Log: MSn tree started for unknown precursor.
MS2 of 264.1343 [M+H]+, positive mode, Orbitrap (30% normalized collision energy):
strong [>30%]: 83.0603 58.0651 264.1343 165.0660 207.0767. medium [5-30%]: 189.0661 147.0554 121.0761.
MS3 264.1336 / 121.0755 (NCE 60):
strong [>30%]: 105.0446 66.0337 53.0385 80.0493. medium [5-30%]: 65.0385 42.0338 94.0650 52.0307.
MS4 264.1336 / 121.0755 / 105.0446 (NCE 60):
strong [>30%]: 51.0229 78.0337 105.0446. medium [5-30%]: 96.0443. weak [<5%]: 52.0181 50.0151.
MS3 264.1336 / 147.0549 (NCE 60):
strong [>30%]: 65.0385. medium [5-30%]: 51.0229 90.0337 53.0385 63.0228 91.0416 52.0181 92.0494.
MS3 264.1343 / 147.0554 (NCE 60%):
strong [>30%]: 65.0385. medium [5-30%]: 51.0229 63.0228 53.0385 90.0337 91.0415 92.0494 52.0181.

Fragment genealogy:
C13H18N3O3+, minus C6H9NO3 gives C7H9N2+, minus CH4 gives C6H5N2+
C13H18N3O3+, minus C5H11NO2 gives C8H7N2O+
C13H18N3O3+, minus C5H11NO2 gives C8H7N2O+
- Formula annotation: C13H17N3O3
- Structure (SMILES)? Cn1nccc1C1C(C(=O)O)CCC(=O)N1C1CC1
